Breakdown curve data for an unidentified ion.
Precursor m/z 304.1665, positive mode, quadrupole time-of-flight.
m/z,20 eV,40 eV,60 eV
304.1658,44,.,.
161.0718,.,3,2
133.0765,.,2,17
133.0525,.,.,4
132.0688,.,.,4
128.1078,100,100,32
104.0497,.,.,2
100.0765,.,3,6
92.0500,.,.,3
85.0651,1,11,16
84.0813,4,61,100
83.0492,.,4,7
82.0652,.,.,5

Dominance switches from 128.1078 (C7H14NO+) to 84.0813 (C5H10N+) across the collision energy range.
Q: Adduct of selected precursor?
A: [M+H]+
Q: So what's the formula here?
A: C16H21N3O3
Q: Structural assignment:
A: CN(CC(=O)N1CC(=O)Nc2ccccc21)CC1CCCO1
Q: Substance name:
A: 4-{2-[methyl({[(2S)-oxolan-2-yl]methyl})amino]acetyl}-1,2,3,4-tetrahydroquinoxalin-2-one
